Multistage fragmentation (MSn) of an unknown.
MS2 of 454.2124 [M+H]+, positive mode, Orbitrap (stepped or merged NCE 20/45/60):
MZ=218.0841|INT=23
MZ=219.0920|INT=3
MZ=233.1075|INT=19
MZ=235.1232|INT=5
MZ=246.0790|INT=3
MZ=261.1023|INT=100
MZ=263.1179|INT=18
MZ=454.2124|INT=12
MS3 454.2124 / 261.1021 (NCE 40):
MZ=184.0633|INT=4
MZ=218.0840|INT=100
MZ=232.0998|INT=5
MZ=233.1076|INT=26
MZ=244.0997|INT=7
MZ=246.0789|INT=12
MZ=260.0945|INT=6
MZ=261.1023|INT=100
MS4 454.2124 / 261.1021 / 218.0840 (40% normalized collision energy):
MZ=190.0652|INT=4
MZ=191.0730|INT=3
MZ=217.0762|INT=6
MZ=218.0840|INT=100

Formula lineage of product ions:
C28H28N3O3+, minus C11H15NO2 gives C17H13N2O+, minus C2H3O gives C15H10N2+
Formula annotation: C28H27N3O3
Based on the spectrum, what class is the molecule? Substituted pyrroles
Identify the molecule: SIS3 free base
Identify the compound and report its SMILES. c1ccccc1-c1c(C=CC(=O)N2CCc3cc(OC)c(OC)cc3C2)c2cccnc2n1C
